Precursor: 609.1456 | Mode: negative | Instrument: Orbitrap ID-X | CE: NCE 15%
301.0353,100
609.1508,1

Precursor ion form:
[M-H]-
Possible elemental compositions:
C27H30O16 (-0.8 ppm), C22H30ClF3N8O3S2 (+1.0 ppm), C16H32ClF5N8O5S2 (-2.8 ppm); 514 CHNOPSFCl formulas within 5 ppm
Deduce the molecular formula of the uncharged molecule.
C27H30O16
Peak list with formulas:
301.0353 C15H9O7-
Origin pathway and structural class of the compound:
Shikimates and Phenylpropanoids > Flavonoids
What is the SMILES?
CC1OC(Oc2cc(O)c3c(=O)c(O)c(-c4ccc(O)cc4)oc3c2O)C(O)C(OC2OC(CO)C(O)C(O)C2O)C1O
Name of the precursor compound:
Rhodiosin
